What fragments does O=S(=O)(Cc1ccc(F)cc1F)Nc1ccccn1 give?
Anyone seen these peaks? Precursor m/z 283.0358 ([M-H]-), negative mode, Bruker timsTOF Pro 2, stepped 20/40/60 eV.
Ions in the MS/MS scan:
above 30% of base peak:
91.0302 [C5H3N2-] 156.0001 [C5H4N2O2S-] 215.0627 283.0351 [C12H9F2N2O2S-]
5-30%:
92.0380 [C5H4N2-] 187.0675
below 5%:
93.0453 [C5H5N2-] 199.0680 263.0312 [C12H8FN2O2S-]
CCS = 156.6
